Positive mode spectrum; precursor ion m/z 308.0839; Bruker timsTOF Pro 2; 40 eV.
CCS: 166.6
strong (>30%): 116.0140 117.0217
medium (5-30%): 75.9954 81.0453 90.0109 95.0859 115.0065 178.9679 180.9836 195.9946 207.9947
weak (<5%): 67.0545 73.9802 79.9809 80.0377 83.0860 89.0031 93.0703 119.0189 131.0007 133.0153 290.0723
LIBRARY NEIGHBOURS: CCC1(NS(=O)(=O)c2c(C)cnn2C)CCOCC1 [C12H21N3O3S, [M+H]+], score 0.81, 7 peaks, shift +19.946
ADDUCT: [M+H]+
FORMULA: C11H18ClN3O3S
FRAGMENTS: 195.9946 C4H7ClN3O2S+, 178.9679 C4H4ClN2O2S+, 117.0217 C4H6ClN2+
SMILES: Cn1ncc(Cl)c1S(=O)(=O)NCC1(O)CCCCC1
NAME: 4-chloro-N-[(1-hydroxycyclohexyl)methyl]-1-methyl-1H-pyrazole-5-sulfonamide
